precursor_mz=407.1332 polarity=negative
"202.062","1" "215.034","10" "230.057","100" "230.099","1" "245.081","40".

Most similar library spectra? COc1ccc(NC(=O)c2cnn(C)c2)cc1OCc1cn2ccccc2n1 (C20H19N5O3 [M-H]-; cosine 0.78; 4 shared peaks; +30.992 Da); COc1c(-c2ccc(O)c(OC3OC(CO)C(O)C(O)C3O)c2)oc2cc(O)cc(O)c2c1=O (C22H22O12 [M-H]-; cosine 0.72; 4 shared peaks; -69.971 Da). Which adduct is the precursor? [M-H]-. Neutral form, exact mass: 408.1420. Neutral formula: C20H24O9. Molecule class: Organic oxygen compounds > Organooxygen compounds. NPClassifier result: Polyketides > Naphthalenes. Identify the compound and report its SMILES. COc1cc(OC2OC(CO)C(O)C(O)C2O)c2c(O)c(C(C)=O)c(C)cc2c1. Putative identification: Torachrysone 8-O-Glucoside. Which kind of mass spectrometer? Orbitrap ID-X. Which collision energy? NCE 60.
